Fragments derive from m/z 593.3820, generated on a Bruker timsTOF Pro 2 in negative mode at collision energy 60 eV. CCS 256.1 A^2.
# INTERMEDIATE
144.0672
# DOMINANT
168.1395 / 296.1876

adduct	[2M-H]-
formula	C16H27NO4
fragments	296.1876 C16H26NO4-; 168.1395 C10H18NO-; 144.0672 C6H10NO3-
rdbe	4
groups	carboxylic acid; amide; alcohol; piperidine
smiles	O=C(CCCC1CCCCC1)N1CCC(O)(C(=O)O)CC1
